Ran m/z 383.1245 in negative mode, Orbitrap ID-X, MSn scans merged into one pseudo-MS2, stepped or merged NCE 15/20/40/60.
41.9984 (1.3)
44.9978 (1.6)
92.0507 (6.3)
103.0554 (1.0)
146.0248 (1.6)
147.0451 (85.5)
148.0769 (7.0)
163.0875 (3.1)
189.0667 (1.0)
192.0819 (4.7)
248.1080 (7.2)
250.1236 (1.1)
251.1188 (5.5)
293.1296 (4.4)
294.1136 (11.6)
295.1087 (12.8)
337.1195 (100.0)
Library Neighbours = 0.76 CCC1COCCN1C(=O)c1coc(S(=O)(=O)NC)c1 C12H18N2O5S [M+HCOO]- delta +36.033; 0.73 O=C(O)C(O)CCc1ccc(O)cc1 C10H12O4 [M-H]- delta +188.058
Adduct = [M+HCOO]-
Formula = C19H18N2O4
Smiles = CCC(=O)Nc1ccc(NC(=O)CC2OC(=O)c3ccccc32)cc1
